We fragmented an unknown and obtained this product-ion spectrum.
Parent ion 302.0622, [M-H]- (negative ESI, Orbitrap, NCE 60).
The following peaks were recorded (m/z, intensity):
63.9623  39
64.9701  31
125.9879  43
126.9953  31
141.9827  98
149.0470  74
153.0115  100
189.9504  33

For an [M-H]- ion, the uncharged species has mass 302.0622 + 1.0073 = 303.0695 Da.
formula_candidates=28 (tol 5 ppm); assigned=C13H18ClNO3S; error=-0.4 ppm; rdbe=5
Can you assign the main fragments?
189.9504 C6H3ClO3S-, loss of C7H14N
153.0115 C8H6ClO-, loss of C5H11NO2S
126.9953 C6H4ClO-, loss of C7H13NO2S
125.9879 C6H3ClO-, loss of C7H14NO2S
64.9701 HO2S-, loss of C13H16ClNO
63.9623 O2S-, loss of C13H17ClNO
Compound: CCOc1cc(S(=O)(=O)NC2CCCC2)ccc1Cl; Formula: C13H18ClNO3S
